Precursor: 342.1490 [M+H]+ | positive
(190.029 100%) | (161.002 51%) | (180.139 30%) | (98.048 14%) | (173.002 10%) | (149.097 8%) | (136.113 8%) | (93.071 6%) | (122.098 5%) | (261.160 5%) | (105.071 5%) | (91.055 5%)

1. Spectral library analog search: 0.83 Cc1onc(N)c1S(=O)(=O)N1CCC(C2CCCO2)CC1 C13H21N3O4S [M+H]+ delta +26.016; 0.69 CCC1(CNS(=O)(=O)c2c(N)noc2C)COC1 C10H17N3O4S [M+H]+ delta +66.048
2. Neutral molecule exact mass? 341.1409
3. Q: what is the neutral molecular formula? C15H23N3O4S
4. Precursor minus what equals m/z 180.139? C4H6N2O3S
5. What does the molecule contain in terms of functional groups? sulfonamide; pyrrolidine
6. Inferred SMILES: Cc1onc(N)c1S(=O)(=O)N1CC2(CCOCC2)C2CCCC21
7. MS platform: Bruker timsTOF Pro 2
8. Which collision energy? 40 eV
9. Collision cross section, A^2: 177.7
